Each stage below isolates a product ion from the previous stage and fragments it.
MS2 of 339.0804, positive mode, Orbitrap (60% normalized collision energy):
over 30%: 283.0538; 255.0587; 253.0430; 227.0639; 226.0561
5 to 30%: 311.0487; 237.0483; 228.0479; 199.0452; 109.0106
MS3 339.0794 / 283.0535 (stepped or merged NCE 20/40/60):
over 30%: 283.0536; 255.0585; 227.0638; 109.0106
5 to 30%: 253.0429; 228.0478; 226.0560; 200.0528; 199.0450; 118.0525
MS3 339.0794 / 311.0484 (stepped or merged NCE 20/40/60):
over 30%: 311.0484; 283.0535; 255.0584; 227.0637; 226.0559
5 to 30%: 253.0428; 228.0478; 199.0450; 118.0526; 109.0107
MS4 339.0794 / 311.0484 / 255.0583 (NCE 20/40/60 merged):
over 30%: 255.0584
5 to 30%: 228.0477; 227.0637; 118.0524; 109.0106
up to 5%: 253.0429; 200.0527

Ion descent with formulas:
C18H15N2O3S+, minus C3H4O gives C15H11N2O2S+
C18H15N2O3S+, minus C2H4 gives C16H11N2O3S+, minus C2O2 gives C14H11N2OS+
{"adduct": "[M+H]+", "formula": "C18H14N2O3S", "smiles": "O=C(Nc1ccc(-c2nc3ccccc3s2)cc1)C1=COCCO1"}
